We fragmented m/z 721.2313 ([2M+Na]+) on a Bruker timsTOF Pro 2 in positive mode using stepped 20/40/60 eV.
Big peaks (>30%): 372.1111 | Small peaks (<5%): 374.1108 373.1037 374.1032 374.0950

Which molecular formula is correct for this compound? C15H19N5O3S.
